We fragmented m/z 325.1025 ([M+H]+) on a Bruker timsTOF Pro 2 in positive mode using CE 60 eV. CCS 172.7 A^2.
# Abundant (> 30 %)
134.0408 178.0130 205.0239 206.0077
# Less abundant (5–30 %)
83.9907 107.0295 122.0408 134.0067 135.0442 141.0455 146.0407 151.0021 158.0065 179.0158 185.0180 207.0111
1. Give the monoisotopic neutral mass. 324.0944
2. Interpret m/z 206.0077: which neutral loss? C5H13NO2
3. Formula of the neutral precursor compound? C15H17FN2O3S
4. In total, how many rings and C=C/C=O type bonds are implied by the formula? 8
5. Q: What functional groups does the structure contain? amide, alcohol, methoxy, benzene ring, thiazole, aryl fluoride
6. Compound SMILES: COCCC(CO)NC(=O)c1csc(-c2ccccc2F)n1
